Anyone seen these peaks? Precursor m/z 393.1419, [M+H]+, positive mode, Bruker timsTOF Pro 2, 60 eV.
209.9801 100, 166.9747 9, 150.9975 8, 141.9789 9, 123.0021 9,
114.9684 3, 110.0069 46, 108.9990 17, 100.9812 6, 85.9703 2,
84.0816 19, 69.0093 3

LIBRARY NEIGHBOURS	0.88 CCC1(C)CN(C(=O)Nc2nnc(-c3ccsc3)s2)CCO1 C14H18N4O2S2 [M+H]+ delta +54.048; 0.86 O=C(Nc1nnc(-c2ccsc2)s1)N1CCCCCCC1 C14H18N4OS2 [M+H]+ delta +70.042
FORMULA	C18H24N4O2S2
PRECURSOR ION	C18H25N4O2S2+
FRAGMENTS	209.9801 C7H4N3OS2+, 166.9747 C6H3N2S2+, 84.0816 C5H10N+
DIAGNOSTIC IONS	84.0816 = tetrahydropyridinium (piperidine type)
RDBE	9
SMILES	O=C(Nc1nnc(-c2ccsc2)s1)N1CCC(OCC2CCCC2)CC1
NAME	4-(cyclopentylmethoxy)-N-[5-(thiophen-3-yl)-1,3,4-thiadiazol-2-yl]piperidine-1-carboxamide
